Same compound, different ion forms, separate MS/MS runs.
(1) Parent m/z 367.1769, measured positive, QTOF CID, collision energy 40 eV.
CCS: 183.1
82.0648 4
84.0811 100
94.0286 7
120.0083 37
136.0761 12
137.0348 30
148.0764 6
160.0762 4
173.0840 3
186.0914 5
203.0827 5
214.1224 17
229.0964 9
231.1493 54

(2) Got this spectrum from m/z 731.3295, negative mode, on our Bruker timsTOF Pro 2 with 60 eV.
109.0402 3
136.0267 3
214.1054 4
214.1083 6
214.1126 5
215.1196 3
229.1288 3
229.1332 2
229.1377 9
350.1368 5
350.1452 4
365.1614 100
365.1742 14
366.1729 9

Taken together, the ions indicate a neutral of 366.1696 from 367.1769 as [M+H]+, 366.1684 from 731.3295 as [2M-H]-.
Formula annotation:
C20H22N4O3
Give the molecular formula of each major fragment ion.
from the [M+H]+ precursor, 231.1493 C14H19N2O+, 214.1224 C14H16NO+, 137.0348 C6H5N2O2+, 120.0083 C6H2NO2+, 84.0811 C5H10N+
Compound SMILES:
c12cc(OC)ccc1[nH]cc2C1CCN(C(=O)c2cc(C(N)=O)c[nH]2)CC1
